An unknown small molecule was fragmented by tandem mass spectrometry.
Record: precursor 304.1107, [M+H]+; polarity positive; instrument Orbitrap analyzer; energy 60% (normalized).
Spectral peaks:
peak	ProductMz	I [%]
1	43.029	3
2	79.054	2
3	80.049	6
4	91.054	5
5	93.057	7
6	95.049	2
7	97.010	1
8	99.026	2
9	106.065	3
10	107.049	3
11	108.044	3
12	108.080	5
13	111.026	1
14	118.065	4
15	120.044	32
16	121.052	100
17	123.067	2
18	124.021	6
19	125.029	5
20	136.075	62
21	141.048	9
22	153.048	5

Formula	C15H17N3O2S
Smiles	COc1ccccc1NCC(=O)NN=Cc1sccc1C
